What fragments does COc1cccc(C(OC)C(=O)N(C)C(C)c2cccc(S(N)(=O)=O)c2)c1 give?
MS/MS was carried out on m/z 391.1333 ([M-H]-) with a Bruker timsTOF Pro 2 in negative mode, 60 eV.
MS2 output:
79.9816 (5, H2NO2S-), 107.0508 (3, C7H7O-), 118.0661 (27), 133.0766 (6), 155.0040 (4), 182.0283 (100, C8H8NO2S-), 197.0391 (24, C8H9N2O2S-), 211.0549 (4, C9H11N2O2S-)
Ion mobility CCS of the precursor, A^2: 191.9
